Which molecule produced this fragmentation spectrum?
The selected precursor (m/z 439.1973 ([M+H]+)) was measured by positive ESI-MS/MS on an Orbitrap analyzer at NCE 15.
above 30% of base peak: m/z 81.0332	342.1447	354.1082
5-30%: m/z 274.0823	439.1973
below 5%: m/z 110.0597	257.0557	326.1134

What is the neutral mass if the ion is [M+H]+? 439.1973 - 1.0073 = 438.1900 Da.
How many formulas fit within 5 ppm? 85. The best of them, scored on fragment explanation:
C23H26N4O5 -0.7 ppm, 100%
C18H27ClN8O3 +1.3 ppm, 100%
C16H26N10O3S -2.2 ppm, 100%
Rather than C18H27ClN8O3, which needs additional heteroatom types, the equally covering C23H26N4O5 is selected (-0.7 ppm, RDBE 13).
Interpreting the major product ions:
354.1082 C18H16N3O5+, loss of C5H11N
342.1447 C18H20N3O4+, loss of C5H7NO
274.0823 C13H12N3O4+, loss of C10H15NO
110.0597 C6H8NO+, loss of C17H19N3O4
81.0332 C5H5O+, loss of C18H22N4O4
Matched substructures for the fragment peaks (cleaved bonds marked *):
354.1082 *C(=O)Cn1c(=O)n(CCC(=O)NCc2ccco2)c(=O)c2ccccc21
342.1447 *C(=O)CCn1c(=O)c2ccccc2n(CC(=O)NC2CCCC2)c1=O
110.0597 *C(=O)NC1CCCC1
81.0332 *Cc1ccco1
Match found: C23H26N4O5 / n1(CCC(=O)NCc2ccco2)c(=O)c2ccccc2n(CC(=O)NC2CCCC2)c1=O
